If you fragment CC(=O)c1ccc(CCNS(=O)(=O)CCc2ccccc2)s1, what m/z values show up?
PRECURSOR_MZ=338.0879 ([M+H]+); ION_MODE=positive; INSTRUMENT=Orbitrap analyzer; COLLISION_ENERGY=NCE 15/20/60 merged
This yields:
105.0696 999
111.0260 736
296.0773 327
153.0366 231
184.9598 196
338.0862 153
79.0538 123
43.0177 103
212.9911 88
103.0539 85
134.0961 41
95.0488 37
208.0792 33
232.1155 24
125.0417 24
84.0805 22
